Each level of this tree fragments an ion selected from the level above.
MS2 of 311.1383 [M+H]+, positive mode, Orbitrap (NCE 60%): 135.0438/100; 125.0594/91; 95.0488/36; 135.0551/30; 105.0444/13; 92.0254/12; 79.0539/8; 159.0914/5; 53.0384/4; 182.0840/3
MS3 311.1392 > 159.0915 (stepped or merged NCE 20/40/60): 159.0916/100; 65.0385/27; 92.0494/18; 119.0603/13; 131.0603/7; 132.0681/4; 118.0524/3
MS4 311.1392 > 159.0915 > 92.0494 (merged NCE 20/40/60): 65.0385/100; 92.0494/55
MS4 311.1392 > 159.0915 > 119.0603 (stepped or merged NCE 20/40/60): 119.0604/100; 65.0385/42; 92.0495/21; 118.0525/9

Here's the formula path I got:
C18H19N2O3+ -(C8H8O3)-> C10H11N2+ -(C4H5N)-> C6H6N+
C18H19N2O3+ -(C8H8O3)-> C10H11N2+ -(C3H4)-> C7H7N2+
formula: C18H18N2O3
smiles: COc1cccc(C(=O)N2CC(C)C(=O)Nc3ccccc32)c1
